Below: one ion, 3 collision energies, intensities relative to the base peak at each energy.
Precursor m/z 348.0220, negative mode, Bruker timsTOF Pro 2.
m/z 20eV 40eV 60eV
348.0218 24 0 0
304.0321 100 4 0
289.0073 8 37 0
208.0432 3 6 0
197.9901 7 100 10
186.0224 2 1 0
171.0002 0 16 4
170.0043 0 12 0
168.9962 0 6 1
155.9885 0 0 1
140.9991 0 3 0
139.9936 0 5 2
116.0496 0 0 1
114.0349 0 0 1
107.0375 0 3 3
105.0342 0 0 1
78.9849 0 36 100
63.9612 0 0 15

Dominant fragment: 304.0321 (C11H14NO5S2-) at low energy, 78.9849 (CH3O2S-) at high energy.
1. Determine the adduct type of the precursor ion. [M-H]-
2. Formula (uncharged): C12H15NO7S2
3. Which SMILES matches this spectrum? COc1cc(C(=O)O)ccc1S(=O)(=O)NC1CCS(=O)(=O)C1
